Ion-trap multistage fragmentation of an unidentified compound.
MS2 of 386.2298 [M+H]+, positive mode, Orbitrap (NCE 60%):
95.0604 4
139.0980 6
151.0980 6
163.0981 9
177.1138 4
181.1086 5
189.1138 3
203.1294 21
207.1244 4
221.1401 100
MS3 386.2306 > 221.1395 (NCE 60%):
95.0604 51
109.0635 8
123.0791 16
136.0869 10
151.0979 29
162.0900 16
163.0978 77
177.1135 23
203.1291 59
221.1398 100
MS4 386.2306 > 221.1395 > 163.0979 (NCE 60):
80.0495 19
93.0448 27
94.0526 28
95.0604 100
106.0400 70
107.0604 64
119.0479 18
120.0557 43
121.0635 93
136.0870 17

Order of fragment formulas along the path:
C19H28N7O2+ -(C8H11N3O)-> C11H17N4O+ -(C3H6O)-> C8H11N4+
Q: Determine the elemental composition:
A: C19H27N7O2
Q: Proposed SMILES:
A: CN(C)c1cc(N2CC(O)CC2CNC(=O)C2CC(n3ccnc3)C2)ncn1
